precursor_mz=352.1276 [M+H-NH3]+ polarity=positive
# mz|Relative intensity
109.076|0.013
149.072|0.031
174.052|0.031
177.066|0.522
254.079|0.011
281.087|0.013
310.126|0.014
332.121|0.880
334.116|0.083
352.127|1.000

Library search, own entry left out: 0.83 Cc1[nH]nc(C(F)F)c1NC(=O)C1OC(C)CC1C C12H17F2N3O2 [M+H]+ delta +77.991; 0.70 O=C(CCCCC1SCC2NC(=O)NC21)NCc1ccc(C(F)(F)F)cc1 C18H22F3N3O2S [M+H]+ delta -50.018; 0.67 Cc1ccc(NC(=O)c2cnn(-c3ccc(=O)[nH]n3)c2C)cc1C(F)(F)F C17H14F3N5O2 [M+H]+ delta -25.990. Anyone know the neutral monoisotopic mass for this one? 368.1460. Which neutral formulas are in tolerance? C17H19F3N4O2 (+2.3 ppm), C16H23F3O6 (+6.0 ppm), C12H26ClN6O3P (-6.5 ppm), C17H24F4O2S (+9.7 ppm); 88 CHNOPSFCl formulas within 10 ppm. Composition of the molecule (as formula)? C17H19F3N4O2. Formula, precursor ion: C17H17F3N3O2+. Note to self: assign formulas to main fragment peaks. 334.116 C17H15F3N3O+, 332.121 C17H16F2N3O2+, 177.066 C9H9N2O2+, 174.052 C8H7F3N+. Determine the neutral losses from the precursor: H2O (water) to 334.116, FH (hydrogen fluoride) to 332.121. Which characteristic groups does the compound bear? amide, primary amine, benzene ring, trifluoromethyl. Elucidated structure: CCc1n[nH]c(=O)c(C(=O)Nc2cc(CN)cc(C(F)(F)F)c2)c1CC. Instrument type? Bruker timsTOF Pro 2. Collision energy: 20 eV. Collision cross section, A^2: 173.4.
